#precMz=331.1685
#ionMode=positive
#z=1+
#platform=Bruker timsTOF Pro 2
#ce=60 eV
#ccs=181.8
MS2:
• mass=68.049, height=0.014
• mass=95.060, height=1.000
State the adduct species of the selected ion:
[M+H]+
Give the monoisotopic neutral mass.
330.1604
Which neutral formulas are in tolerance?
C18H22F4O (+1.7 ppm), C16H19FN6O (+2.4 ppm), C14H24FN4O2P (-2.6 ppm), C11H25F2N4O3P (-6.1 ppm), C11H28ClN4O3P (+7.5 ppm); 48 CHNOPSFCl formulas within 10 ppm
Write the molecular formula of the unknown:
C16H19FN6O
Rings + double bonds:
10
Predicted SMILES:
Cn1cc(CN2CC(F)CC2CNC(=O)c2cc(C#N)c[nH]2)cn1
